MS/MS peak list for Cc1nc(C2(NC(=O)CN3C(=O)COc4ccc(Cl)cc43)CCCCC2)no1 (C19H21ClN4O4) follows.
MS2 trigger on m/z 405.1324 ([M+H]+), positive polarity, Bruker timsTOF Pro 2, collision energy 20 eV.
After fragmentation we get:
224.0116 100.0% "C10H7ClNO3+" / 165.1028 89.9% "C9H13N2O+" / 196.0165 71.2% "C9H7ClNO2+" / 123.0924 53.6% "C7H11N2+" / 182.1295 51.7% "C9H16N3O+" / 405.1332 23.4% "C19H22ClN4O4+" / 98.0973 20.5% "C6H12N+" / 363.1226 6.8% "C17H20ClN4O3+" / 168.0217 6.3% "C8H7ClNO+" / 81.0711 3.9% "C6H9+" / 241.0384 3.4% "C10H10ClN2O3+"
CCS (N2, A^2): 191.4
